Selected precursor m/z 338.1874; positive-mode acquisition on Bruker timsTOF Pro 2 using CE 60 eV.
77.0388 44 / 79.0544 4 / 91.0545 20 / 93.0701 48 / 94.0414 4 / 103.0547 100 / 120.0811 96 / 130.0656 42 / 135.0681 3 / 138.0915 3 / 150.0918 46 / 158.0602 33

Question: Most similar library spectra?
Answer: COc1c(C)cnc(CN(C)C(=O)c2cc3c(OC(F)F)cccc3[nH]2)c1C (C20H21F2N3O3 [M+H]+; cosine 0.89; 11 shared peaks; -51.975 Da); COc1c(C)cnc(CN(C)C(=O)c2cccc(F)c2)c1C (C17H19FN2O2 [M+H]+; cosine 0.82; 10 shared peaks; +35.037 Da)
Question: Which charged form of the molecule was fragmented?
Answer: [M+H]+
Question: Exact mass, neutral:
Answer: 337.1790
Question: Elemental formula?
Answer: C20H23N3O2
Question: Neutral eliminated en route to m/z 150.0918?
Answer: C11H12N2O
Question: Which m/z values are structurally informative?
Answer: 77.0388 = phenyl
Question: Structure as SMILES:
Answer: COc1c(C)cnc(CN(C)C(=O)c2cc3ccc(C)cc3[nH]2)c1C
